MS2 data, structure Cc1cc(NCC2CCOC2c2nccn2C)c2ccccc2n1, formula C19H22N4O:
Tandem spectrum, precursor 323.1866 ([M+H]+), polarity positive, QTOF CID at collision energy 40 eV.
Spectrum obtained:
123.092 0.04,
134.084 0.02,
135.093 0.06,
147.092 0.02,
153.103 0.19,
159.093 0.03,
165.103 0.12,
170.085 0.08,
171.093 1.00,
323.187 0.06
Ion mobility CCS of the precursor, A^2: 176.9
